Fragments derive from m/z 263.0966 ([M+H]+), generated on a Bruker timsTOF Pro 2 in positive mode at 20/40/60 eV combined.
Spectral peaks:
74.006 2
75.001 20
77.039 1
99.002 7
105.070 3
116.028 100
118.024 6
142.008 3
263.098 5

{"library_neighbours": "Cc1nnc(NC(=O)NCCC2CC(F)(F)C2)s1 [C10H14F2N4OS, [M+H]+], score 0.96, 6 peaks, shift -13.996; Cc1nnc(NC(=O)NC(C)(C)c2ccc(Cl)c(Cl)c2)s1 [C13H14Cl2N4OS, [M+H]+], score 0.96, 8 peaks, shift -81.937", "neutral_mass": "262.0888", "formula": "C12H14N4OS", "precursor_ion": "C12H15N4OS+", "fragments": "142.008 C4H4N3OS+; 116.028 C3H6N3S+; 99.002 C3H3N2S+", "smiles": "Cc1nnc(NC(=O)NCCc2ccccc2)s1"}
